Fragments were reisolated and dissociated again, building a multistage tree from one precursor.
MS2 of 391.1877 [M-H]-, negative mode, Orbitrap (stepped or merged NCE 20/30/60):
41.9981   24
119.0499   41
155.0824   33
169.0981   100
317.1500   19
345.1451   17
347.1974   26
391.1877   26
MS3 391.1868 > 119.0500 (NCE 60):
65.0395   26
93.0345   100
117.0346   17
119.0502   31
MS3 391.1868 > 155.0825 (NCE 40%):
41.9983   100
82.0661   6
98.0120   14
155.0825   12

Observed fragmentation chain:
C20H27N2O6- -(C12H20N2O5)-> C8H7O-
C20H27N2O6- -(C13H16O4)-> C7H11N2O2-
1. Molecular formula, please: C20H28N2O6
2. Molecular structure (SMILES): CCOC(=O)C1OC1C(=O)NC(CC(C)C)C(=O)NCCc1ccc(O)cc1
3. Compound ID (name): JPM-OEt
